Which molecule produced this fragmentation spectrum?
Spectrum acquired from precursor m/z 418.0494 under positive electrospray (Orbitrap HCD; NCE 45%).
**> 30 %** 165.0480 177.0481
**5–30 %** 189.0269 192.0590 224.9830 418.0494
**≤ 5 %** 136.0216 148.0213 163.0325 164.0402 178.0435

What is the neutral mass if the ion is [M+H]+? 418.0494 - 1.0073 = 417.0421 Da.
Formula: C16H14F3N3O3S2, -1.8 ppm, RDBE 10 (one of 131 candidates at 5 ppm).
Fragment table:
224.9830 C7H4F3O3S+, loss of C9H11N3S
192.0590 C9H10N3S+, loss of C7H5F3O3S
177.0481 C9H9N2S+, loss of C7H6F3NO3S
165.0480 C8H9N2S+, loss of C8H6F3NO3S
Substructure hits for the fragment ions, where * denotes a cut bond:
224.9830 *S(=O)(=O)c1ccc(OC(F)(F)F)cc1
192.0590 *NCc1cc(-c2cccs2)nn1C
177.0481 *Cc1cc(-c2cccs2)nn1C
165.0480 *c1cc(-c2cccs2)nn1C
Hence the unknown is Cn1nc(-c2cccs2)cc1CNS(=O)(=O)c1ccc(OC(F)(F)F)cc1, corresponding to C16H14F3N3O3S2.
